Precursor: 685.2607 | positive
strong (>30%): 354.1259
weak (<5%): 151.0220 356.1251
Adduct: [2M+Na]+
Formula: C17H21N3O2S
Instrument: Bruker timsTOF Pro 2
Collision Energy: 40 eV
Ccs: 256.8
